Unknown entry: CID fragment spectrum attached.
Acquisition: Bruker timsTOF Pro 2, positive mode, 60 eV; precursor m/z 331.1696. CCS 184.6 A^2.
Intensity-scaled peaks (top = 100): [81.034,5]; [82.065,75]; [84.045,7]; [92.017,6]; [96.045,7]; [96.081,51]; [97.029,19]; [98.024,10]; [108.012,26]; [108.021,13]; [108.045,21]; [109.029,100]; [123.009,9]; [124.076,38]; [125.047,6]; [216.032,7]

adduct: [M+H]+
formula: C15H26N2O4S
rdbe: 4
smiles: CCC(CC)(CC)NC(=O)c1cc(S(=O)(=O)N(C)C)oc1C
